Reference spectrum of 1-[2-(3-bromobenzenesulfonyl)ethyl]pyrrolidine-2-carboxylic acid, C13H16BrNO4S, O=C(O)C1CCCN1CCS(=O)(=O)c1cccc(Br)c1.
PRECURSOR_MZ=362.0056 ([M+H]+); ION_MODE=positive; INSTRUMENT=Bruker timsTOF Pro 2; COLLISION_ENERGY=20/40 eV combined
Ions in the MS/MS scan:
No.,M/Z,RelativeIntensity
1,316.001,100
2,96.081,47
3,362.005,42
4,97.089,24
5,128.071,8
6,82.065,4
7,112.074,3
8,84.080,3
9,69.056,2
10,154.946,2
